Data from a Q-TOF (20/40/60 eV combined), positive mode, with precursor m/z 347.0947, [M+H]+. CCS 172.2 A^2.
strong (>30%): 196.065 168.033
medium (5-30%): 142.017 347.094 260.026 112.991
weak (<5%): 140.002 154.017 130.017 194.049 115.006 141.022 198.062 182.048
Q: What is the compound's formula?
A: C13H19ClN4O3S
Q: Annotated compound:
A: 4-{[1-(5-chloropyrimidin-2-yl)piperidin-3-yl]sulfonyl}morpholine
Q: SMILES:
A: O=S(=O)(C1CCCN(c2ncc(Cl)cn2)C1)N1CCOCC1
